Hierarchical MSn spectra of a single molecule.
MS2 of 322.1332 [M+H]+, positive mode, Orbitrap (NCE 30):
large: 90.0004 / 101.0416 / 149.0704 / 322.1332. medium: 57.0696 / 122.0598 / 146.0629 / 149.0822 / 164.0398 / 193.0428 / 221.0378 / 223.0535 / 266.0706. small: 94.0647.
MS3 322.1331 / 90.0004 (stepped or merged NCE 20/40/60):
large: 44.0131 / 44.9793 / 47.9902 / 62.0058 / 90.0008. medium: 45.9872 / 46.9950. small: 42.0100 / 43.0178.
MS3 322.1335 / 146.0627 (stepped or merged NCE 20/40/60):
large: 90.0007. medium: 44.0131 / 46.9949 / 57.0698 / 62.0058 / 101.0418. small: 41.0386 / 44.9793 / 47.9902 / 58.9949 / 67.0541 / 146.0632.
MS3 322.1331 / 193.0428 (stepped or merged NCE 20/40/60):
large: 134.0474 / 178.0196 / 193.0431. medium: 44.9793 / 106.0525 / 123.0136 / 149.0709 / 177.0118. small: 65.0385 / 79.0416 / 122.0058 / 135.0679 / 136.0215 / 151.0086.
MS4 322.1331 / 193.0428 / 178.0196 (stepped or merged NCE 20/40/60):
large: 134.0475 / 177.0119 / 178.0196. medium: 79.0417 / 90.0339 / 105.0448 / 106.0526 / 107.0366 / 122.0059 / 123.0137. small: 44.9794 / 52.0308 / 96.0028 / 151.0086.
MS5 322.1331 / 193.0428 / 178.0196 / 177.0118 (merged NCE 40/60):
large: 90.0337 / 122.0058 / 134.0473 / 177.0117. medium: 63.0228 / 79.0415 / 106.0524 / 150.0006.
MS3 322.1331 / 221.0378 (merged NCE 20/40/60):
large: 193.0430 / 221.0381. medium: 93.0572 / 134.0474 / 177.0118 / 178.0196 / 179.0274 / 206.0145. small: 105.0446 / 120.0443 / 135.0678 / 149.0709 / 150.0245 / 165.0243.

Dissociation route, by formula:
C14H20N5O2S+, minus C12H16N4O gives C2H4NOS+
C14H20N5O2S+, minus C8H8N4O gives C6H12NOS+
1. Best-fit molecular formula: C14H19N5O2S
2. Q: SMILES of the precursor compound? COc1ccccc1-n1nnnc1SCC(=O)NC(C)(C)C
